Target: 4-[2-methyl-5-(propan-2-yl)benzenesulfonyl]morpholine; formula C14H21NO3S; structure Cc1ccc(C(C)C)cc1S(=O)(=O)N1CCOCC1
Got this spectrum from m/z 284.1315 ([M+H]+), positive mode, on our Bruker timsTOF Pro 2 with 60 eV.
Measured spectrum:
strong (>30%): 117.0702 [C9H9+] 91.0544 [C7H7+] 105.0701 77.0386 [C6H5+] 115.0545 [C9H7+] 79.0544
medium (5-30%): 103.0544 86.0601 [C4H8NO+] 93.0698 [C7H9+] 133.1017 [C10H13+]
weak (<5%): 131.0863 [C10H11+] 65.0386 102.0459 129.0709
Ion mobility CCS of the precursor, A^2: 162.4
